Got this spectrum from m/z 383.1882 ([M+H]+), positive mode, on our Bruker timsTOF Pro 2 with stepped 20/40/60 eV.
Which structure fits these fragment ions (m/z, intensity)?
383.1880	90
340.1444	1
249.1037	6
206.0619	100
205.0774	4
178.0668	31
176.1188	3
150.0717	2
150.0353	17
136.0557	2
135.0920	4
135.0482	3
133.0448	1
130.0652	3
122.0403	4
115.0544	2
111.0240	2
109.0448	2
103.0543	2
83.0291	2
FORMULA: C21H23FN4O2
SMILES: c1cc(C)cc(N2CCN(C(=O)c3cc(N4CCCC4=O)ccc3F)CC2)n1
